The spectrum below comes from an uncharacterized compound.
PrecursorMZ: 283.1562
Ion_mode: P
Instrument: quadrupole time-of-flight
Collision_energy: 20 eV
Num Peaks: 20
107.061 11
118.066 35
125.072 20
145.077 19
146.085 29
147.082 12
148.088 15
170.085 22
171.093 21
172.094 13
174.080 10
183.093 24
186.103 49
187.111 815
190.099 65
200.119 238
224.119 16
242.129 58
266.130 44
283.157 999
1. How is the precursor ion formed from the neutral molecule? [M+H]+
2. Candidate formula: C16H18N4O
3. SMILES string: Cc1cc(CNc2c(C)nn(-c3ccccc3)c2C)no1
4. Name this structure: 3,5-dimethyl-N-[(5-methyl-1,2-oxazol-3-yl)methyl]-1-phenyl-1H-pyrazol-4-amine
